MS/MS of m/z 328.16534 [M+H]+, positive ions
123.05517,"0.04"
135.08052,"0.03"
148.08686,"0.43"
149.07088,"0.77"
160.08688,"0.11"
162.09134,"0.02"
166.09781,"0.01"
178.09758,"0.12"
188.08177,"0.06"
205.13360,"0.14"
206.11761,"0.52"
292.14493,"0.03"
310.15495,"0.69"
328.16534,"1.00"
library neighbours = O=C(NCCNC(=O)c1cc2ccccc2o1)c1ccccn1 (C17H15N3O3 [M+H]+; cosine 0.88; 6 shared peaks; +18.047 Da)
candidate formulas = C18H21N3O3 (-0.7 ppm), C9H23FN7O3P (-1.0 ppm), C15H25ClF3NO (+1.2 ppm), C10H23ClFN7O2 (-1.6 ppm), C14H25F3NO2P (+1.7 ppm); 18 CHNOPSFCl formulas within 5 ppm
formula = C18H21N3O3
neutral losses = H2O (water) to 310.15495
groups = amide, benzene ring, pyridine
smiles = Cc1ccc(OCC(=O)NCCNC(=O)c2ccccn2)cc1C
instrument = Orbitrap ID-X
collision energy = NCE 20%
